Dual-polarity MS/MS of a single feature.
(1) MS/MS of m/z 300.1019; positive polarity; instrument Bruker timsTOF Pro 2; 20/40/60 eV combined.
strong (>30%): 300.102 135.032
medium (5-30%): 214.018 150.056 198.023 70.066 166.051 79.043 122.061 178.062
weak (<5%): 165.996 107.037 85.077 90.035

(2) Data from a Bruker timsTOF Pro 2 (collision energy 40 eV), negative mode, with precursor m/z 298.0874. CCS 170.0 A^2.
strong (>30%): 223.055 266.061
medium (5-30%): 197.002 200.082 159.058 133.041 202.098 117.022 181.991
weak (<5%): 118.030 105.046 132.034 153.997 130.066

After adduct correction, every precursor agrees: 299.0946 from 300.1019 as [M+H]+; 299.0947 from 298.0874 as [M-H]-.
1. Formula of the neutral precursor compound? C12H17N3O4S
2. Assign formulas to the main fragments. from the [M-H]- precursor, 266.061 C11H12N3O3S-; 223.055 C10H11N2O2S-; 197.002 C7H5N2O3S-; 181.991 C7H4NO3S-; 117.022 C7H3NO-
3. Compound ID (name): methyl N-{4-[(pyrrolidin-3-yl)sulfamoyl]phenyl}carbamate
4. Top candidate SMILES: COC(=O)Nc1ccc(S(=O)(=O)NC2CCNC2)cc1
